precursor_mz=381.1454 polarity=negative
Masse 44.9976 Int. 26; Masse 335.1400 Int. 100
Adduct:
[M+HCOO]-
Enter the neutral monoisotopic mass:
336.1474
Formulas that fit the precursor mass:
C20H20N2O3 (-0.6 ppm), C8H20F4N8S (+1.3 ppm), C13H17FN8O2 (+4.0 ppm), C9H23ClF2N6O3 (-4.8 ppm); 27 CHNOPSFCl formulas within 5 ppm
Give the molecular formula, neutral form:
C20H20N2O3
Parent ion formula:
C21H21N2O5-
Which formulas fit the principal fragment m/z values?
335.1400 C20H19N2O3-
Neutral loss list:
CH2O2 (formic acid from the adduct) to 335.1400
double_bond_equivalents:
12
Molecular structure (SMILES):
Cc1cccc(NC(=O)CN2C(=O)C3C4C=CC(C5CC45)C3C2=O)c1
Identity:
2-(1,3-dioxooctahydro-4,6-ethenocyclopropa[f]isoindol-2(1H)-yl)-N-(3-methylphenyl)acetamide
Instrument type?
Orbitrap ID-X
CE:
NCE 15%
